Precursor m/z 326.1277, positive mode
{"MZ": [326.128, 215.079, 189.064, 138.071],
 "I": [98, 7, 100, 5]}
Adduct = [M+H]+
Formula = C16H15F4N3
Smiles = Fc1ccccc1N1CCN(c2cc(C(F)(F)F)ccn2)CC1
Instrument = Orbitrap ID-X
Collision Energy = NCE 20%
